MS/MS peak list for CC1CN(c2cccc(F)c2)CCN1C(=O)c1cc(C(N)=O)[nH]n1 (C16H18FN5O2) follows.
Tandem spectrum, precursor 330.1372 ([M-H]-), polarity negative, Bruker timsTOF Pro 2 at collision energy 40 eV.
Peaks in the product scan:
high, >30% at m/z 134.0416.
mid, 5-30% at m/z 110.0408	110.0360	136.0514	150.0691.
low, <5% at m/z 204.0572	161.0527	109.0408.
CCS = 184.1
